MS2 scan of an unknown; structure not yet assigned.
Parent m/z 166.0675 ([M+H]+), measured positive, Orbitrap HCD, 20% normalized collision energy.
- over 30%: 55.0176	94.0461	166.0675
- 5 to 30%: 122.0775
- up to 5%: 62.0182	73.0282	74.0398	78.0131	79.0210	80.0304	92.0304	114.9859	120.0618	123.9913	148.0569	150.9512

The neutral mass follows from [M+H]+ as 166.0675 - 1.0073 = 165.0602 Da.
Unambiguously C6H9F2NO2: the only formula within 5 ppm (+0.5 ppm, RDBE 2).
Proposed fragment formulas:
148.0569 C6H8F2NO+, loss of water (H2O)
122.0775 C5H10F2N+, loss of carbon dioxide (CO2)
94.0461 C3H6F2N+, loss of C3H4O2
55.0176 C3H3O+, loss of C3H7F2NO
Explained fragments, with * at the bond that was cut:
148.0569 *C(=O)C1CN(CC(F)F)C1
122.0775 *C1CN(CC(F)F)C1
Answer: C6H9F2NO2, O=C(O)C1CN(CC(F)F)C1
